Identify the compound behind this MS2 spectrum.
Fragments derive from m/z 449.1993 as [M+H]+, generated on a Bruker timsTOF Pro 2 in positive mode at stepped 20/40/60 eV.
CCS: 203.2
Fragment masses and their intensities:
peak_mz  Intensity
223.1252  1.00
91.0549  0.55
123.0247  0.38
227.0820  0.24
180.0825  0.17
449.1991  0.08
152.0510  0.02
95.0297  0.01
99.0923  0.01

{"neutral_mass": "448.1911", "precursor_ion": "C25H26FN4O3+", "fragments": "227.0820 C13H11N2O2+, 223.1252 C12H16FN2O+, 180.0825 C10H11FNO+, 123.0247 C7H4FO+", "formula": "C25H25FN4O3", "rdbe": "15", "groups": "amide; urea; benzene ring; pyridine; aryl fluoride", "smiles": "O=C(Nc1cccn(Cc2ccccc2)c1=O)N1CCCN(C(=O)c2ccccc2F)CC1"}
